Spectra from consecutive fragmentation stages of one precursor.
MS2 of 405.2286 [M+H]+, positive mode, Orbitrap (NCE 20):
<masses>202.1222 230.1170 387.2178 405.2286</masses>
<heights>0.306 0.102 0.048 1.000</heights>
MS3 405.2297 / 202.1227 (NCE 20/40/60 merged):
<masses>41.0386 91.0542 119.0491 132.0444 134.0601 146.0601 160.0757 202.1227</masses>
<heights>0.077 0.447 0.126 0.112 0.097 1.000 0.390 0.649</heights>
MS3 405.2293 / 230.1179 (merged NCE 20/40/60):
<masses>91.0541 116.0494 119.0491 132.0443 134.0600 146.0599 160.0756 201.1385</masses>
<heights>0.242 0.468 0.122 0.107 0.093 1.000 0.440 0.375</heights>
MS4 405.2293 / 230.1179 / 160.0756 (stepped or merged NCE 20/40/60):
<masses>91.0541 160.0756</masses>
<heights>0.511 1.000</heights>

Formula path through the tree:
C24H29N4O2+, minus C11H13N3O gives C13H16NO+
C24H29N4O2+, minus C10H13N3 gives C14H16NO2+, minus C4H6O gives C10H10NO+
FORMULA	C24H28N4O2
SMILES	c1ccc2c(c1)CN(C(CC(C)C)C(=O)NCCCc1nc3ccccc3[nH]1)C2=O
